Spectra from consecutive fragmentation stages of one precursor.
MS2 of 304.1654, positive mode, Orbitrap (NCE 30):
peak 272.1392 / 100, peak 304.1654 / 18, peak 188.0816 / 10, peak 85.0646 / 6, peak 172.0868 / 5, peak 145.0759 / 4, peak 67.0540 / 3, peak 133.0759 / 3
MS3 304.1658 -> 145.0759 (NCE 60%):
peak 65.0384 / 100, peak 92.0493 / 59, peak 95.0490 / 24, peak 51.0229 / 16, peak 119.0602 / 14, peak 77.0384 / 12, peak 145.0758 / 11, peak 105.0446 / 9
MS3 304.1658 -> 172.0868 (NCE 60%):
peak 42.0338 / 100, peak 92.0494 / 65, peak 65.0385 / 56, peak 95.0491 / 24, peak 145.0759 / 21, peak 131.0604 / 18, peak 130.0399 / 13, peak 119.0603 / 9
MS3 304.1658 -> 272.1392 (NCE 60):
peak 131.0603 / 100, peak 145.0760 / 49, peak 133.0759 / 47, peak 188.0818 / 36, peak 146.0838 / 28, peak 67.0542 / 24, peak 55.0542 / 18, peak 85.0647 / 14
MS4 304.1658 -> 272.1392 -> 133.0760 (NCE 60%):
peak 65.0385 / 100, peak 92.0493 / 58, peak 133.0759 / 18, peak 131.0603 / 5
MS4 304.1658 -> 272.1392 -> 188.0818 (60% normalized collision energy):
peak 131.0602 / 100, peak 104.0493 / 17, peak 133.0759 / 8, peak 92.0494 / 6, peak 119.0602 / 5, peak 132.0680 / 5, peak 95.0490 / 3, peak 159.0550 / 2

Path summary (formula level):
C16H22N3O3+ -(C7H13NO3)-> C9H9N2+
C16H22N3O3+ -(C6H12O3)-> C10H10N3+
C16H22N3O3+ -(CH4O)-> C15H18N3O2+ -(C7H9NO2)-> C8H9N2+
C16H22N3O3+ -(CH4O)-> C15H18N3O2+ -(C5H8O)-> C10H10N3O+
adduct: [M+H]+
formula: C16H21N3O3
smiles: O(C)Cc1nc2ccccc2n1CC(=O)NCC1CCCO1
